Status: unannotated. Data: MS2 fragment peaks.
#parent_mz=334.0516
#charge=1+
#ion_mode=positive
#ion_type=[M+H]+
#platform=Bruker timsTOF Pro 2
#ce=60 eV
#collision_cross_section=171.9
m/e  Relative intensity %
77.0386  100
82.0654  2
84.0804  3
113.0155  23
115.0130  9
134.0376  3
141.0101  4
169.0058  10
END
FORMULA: C13H16ClNO5S
GROUPS: carboxylic acid; alcohol; sulfonamide; benzene ring; piperidine; aryl chloride
SMILES: Cc1c(Cl)cc(S(=O)(=O)N2CCCC(O)C2)cc1C(=O)O
